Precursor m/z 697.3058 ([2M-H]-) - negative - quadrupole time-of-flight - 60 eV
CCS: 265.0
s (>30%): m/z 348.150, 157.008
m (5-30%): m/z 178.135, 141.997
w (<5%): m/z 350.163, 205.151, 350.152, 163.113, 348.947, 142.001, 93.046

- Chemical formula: C16H23N5O2S
- Which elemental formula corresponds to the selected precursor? C32H45N10O4S2-
- Total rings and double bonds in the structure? 8
- Structural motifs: sulfonamide, pyridine, piperidine
- Suggested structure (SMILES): CC(C)c1nc(CC2CCN(S(=O)(=O)c3cccnc3)CC2)n[nH]1
- What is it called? 3-[(4-{[5-(propan-2-yl)-1H-1,2,4-triazol-3-yl]methyl}piperidin-1-yl)sulfonyl]pyridine
